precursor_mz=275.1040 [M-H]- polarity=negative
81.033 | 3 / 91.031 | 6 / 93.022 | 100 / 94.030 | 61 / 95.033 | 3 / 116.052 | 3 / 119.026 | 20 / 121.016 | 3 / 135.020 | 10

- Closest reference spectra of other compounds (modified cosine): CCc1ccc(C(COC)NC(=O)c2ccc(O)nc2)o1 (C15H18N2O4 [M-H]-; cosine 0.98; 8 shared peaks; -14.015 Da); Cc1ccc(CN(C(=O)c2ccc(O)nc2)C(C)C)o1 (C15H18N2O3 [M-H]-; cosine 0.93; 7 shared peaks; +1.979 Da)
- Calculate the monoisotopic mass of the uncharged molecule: 276.1110
- Formula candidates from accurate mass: C14H16N2O4 (+1.0 ppm), C7H13F5N6 (-3.3 ppm), C12H21FN2S2 (-6.3 ppm), C8H18F2N2O6 (-7.3 ppm), C14H16F4O (-8.9 ppm); 24 CHNOPSFCl formulas within 10 ppm
- what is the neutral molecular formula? C14H16N2O4
- Give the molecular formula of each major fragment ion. 135.020 C6H3N2O2-; 119.026 C6H3N2O-; 94.030 C5H4NO-; 93.022 C5H3NO-; 91.031 C5H3N2-; 81.033 C5H5O-
- Proposed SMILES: COCC(NC(=O)c1ccc(O)nc1)c1ccc(C)o1
- MS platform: Bruker timsTOF Pro 2
- Which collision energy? 60 eV
- CCS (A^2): 175.2
